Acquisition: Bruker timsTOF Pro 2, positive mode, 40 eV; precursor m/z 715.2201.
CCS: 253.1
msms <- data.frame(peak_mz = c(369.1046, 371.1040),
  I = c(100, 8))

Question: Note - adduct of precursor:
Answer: [2M+Na]+
Question: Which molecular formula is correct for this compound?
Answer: C18H19FN2O2S
